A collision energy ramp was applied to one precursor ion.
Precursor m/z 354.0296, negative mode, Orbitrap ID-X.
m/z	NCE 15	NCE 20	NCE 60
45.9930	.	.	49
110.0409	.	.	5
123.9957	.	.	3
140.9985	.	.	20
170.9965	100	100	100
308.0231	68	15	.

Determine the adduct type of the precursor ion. [M+HCOO]-. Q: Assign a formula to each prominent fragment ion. 308.0231 C13H8ClFN3O3-, 170.9965 C6H4ClN2O2-, 45.9930 NO2-. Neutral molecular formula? C13H9ClFN3O3. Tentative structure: O=C(Nc1ccc(F)cc1)Nc1ccc(Cl)c([N+](=O)[O-])c1. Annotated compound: DTHIB.
